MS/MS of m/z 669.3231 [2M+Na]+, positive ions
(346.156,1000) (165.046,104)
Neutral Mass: 323.1667
Formula: C16H25N3O2S
Fragments: 165.046 C6H10N2NaS+
Smiles: Cc1nc(CN(C)C(=O)NC2CC(OCC)C23CCC3)cs1
Instrument: Bruker timsTOF Pro 2
Collision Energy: 60 eV
Ccs: 253.6
